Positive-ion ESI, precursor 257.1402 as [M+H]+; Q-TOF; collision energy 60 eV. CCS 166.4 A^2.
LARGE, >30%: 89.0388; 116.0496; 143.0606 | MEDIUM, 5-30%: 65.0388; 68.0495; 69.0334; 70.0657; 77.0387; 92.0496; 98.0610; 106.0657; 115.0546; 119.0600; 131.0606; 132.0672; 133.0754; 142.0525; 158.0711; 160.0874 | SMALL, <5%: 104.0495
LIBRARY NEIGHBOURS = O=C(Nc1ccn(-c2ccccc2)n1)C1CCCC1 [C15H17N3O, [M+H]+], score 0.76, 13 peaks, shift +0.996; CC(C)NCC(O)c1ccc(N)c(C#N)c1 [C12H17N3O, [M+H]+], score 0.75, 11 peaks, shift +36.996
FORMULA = C14H16N4O
FRAGMENTS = 143.0606 C9H7N2+, 133.0754 C8H9N2+, 116.0496 C8H6N+
RDBE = 9
GROUPS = amide, secondary amine, benzene ring, pyrrolidine, pyrazole
SMILES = O=C(Nc1cccc(-c2cc[nH]n2)c1)C1CCNC1
NAME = N-[3-(1H-pyrazol-3-yl)phenyl]pyrrolidine-3-carboxamide
